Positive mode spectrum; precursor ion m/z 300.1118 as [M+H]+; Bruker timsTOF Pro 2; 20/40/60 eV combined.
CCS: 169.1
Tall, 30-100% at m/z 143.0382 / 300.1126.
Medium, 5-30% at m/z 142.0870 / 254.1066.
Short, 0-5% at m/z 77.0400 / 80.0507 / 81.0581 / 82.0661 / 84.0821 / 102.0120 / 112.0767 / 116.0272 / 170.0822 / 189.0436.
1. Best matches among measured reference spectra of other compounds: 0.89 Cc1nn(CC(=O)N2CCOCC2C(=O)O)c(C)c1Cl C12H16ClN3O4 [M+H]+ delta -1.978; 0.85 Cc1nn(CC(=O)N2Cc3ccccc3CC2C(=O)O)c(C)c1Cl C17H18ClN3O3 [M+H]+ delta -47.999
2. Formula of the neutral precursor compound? C13H18ClN3O3
3. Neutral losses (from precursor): CH2O2 (formic acid (or H2O + CO)) to 254.1066
4. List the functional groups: carboxylic acid, amide, pyrrolidine, pyrazole, aryl chloride
5. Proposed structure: Cc1nn(CC(=O)N2CCC(C)(C(=O)O)C2)c(C)c1Cl
